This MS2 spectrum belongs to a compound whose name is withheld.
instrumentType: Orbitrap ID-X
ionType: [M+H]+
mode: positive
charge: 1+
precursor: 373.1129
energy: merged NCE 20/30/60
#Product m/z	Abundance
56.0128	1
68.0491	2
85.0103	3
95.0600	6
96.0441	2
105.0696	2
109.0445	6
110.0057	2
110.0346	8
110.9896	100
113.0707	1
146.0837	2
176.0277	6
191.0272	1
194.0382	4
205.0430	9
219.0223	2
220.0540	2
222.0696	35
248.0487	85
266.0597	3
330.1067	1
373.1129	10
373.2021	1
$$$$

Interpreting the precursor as [M+H]+ gives M = 373.1129 - 1.0073, i.e. 372.1056 Da.
formula_candidates=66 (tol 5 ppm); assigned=C18H17FN4O2S; error=0.0 ppm; rdbe=12
Here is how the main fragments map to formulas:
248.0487 C11H10N3O2S+, loss of C7H8FN
222.0696 C10H12N3OS+, loss of C8H6FNO
205.0430 C10H9N2OS+, loss of C8H9FN2O
176.0277 C8H6N3S+, loss of C10H12FNO2
95.0600 C5H7N2+, loss of C13H11FN2O2S
Portions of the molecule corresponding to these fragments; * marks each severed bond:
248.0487 *C(=O)N1CCC(c2noc(-c3cccs3)n2)C1
222.0696 *N1CCC(c2noc(-c3cccs3)n2)C1
205.0430 *CCC(C*)c1noc(-c2cccs2)n1
ID: O=C(NCc1cccc(F)c1)N1CCC(c2noc(-c3cccs3)n2)C1  FORMULA: C18H17FN4O2S
No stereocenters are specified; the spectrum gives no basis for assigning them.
